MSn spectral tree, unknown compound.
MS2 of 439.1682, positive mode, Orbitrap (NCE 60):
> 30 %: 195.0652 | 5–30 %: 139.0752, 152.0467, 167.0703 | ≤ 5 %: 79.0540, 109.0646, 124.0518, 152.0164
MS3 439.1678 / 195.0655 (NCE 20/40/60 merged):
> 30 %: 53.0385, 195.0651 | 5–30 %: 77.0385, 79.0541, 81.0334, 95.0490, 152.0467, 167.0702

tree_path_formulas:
C24H27N2O4S+, minus C14H16N2S gives C10H11O4+
- What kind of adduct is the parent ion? [M+H]+
- Anyone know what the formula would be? C24H26N2O4S
- Best-matching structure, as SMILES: COc1cc(C(=O)NCC(c2cccs2)N2CCc3ccccc32)cc(OC)c1OC
